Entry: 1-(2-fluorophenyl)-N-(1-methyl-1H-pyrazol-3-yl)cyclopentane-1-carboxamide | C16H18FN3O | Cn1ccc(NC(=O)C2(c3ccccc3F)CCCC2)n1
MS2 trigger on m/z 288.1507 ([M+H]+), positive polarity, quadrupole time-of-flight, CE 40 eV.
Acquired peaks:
mz:67.0545, y:3.0
mz:98.0712, y:10.7
mz:108.0559, y:3.4
mz:109.0451, y:100.0
mz:124.0505, y:2.1
mz:135.0599, y:2.9
mz:163.0919, y:33.5
CCS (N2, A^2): 166.3
